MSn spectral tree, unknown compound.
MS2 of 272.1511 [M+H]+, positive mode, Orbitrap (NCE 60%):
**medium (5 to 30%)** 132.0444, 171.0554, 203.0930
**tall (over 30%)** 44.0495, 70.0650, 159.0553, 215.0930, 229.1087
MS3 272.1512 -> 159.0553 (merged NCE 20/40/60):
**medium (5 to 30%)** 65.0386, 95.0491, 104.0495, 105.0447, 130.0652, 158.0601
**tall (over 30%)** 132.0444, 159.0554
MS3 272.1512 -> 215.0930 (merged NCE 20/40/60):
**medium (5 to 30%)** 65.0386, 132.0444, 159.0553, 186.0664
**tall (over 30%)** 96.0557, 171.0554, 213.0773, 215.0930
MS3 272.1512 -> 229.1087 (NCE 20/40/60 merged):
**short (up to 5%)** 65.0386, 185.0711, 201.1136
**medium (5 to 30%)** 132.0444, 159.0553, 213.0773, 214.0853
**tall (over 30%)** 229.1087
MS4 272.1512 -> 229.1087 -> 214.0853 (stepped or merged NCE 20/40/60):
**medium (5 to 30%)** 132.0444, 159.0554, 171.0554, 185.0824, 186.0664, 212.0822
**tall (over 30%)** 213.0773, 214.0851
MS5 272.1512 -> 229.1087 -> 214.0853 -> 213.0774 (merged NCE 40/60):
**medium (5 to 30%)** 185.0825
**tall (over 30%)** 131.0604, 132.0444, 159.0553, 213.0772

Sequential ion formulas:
C14H18N5O+ -(C3H7N)-> C11H11N4O+
C14H18N5O+ -(C2H5N)-> C12H13N4O+ -(CH3)-> C11H10N4O+ -(H)-> C11H9N4O+
Top-ranked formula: C14H17N5O
Structure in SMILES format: Nc1nnc(-c2ccccc2O)cc1N1CCNCC1
Identify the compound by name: SMARCA-BD ligand 1 for Protac
